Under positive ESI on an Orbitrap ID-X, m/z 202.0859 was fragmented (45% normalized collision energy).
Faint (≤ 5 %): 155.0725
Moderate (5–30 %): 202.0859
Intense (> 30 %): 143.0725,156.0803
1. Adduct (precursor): [M+H]+
2. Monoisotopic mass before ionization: 201.0790
3. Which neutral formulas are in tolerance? C12H11NO2 (-1.8 ppm), C7H12ClN5 (+2.5 ppm), C4H13ClFN5O (-3.2 ppm), C7H11F4NO (+4.7 ppm)
4. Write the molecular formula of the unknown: C12H11NO2
5. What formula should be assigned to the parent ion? C12H12NO2+
6. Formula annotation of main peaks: 156.0803 C11H10N+, 143.0725 C10H9N+
7. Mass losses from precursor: CH2O2 (formic acid (or H2O + CO)) to 156.0803
8. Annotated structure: O=C(O)CCc1ccnc2ccccc12
9. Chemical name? 4-quinolinepropanoic acid
